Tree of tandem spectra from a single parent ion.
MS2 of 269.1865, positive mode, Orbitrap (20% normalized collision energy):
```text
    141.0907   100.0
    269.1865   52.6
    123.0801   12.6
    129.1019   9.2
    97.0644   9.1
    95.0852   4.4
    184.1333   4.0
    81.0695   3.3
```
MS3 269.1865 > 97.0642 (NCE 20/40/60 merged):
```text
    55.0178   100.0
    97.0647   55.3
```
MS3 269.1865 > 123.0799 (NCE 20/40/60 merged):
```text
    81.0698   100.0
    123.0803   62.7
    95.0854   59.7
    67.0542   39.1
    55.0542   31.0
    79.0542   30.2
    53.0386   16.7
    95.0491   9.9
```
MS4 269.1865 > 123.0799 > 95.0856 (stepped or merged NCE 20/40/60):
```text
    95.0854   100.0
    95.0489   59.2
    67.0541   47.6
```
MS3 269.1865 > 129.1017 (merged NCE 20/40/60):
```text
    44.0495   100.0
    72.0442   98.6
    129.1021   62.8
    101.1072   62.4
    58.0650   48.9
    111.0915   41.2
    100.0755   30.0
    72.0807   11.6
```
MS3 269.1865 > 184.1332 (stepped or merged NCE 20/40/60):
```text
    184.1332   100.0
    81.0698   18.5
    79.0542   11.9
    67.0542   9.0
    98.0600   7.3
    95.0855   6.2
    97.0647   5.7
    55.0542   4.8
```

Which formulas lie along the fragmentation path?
C14H25N2O3+ -(C8H16N2O2)-> C6H9O+
C14H25N2O3+ -(C6H14N2O2)-> C8H11O+ -(CO)-> C7H11+
C14H25N2O3+ -(C8H12O2)-> C6H13N2O+
C14H25N2O3+ -(C4H7NO)-> C10H18NO2+
ADDUCT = [M+H]+
FORMULA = C14H24N2O3
SMILES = C1CN(C(=O)CCC2CCCCO2)C(CC)C(=O)N1
